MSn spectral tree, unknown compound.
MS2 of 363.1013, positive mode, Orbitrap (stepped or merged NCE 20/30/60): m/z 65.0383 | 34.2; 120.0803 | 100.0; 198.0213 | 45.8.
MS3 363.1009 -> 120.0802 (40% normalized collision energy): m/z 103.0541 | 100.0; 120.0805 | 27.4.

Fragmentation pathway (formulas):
C17H19N2O5S+ -(C9H9NO5S)-> C8H10N+
- Fragmented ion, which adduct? [M+H]+
- Best-fit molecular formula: C17H18N2O5S
- Resolved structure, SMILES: CC(=O)Nc1ccc(S(=O)(=O)NC(Cc2ccccc2)C(=O)O)cc1
